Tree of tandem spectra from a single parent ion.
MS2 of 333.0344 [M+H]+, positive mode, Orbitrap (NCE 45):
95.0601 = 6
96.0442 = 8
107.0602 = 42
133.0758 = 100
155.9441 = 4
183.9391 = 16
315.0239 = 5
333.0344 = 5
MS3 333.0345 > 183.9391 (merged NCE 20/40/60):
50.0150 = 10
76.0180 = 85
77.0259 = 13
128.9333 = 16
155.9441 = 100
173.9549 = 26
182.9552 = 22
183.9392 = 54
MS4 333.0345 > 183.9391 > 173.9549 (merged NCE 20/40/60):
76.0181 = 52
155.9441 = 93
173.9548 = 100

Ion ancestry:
C14H14BrN4O+ -(C8H11N3)-> C6H3BrNO+
Q: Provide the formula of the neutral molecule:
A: C14H13BrN4O
Q: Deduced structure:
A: O=C(NC1CN(c2ccccn2)C1)c1cncc(Br)c1
Q: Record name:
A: 5-bromo-N-[1-(pyridin-2-yl)azetidin-3-yl]pyridine-3-carboxamide
